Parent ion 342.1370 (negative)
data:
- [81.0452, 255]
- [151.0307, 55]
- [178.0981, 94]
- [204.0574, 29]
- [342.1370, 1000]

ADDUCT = [M-H]-
CANDIDATE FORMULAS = C17H18FN5O2 (-0.5 ppm), C9H22FN7O4S (+1.4 ppm), C11H24Cl2FN7 (-3.4 ppm); 25 CHNOPSFCl formulas within 5 ppm
FORMULA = C17H18FN5O2
FRAGMENTS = 178.0981 C9H12N3O-, 81.0452 C4H5N2-
RDBE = 11
SMILES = Cn1cc(C(=O)NC2CCN(c3nc4c(F)cccc4o3)CC2)cn1
INSTRUMENT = Orbitrap ID-X
COLLISION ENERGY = 20% (normalized)
